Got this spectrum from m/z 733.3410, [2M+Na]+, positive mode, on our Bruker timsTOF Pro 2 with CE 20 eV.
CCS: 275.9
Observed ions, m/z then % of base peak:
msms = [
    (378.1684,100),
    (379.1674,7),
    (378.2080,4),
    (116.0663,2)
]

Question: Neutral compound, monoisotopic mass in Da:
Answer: 355.1757
Question: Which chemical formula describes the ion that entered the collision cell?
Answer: C34H42N14NaO4+
Question: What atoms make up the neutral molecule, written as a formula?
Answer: C17H21N7O2
Question: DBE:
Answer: 11
Question: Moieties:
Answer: imide; pyrazole; pyrimidine
Question: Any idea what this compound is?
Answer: 1-(4-{[2-amino-6-(1H-pyrazol-1-yl)pyrimidin-4-yl]amino}cyclohexyl)pyrrolidine-2,5-dione
Question: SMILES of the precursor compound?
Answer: Nc1nc(NC2CCC(N3C(=O)CCC3=O)CC2)cc(-n2cccn2)n1
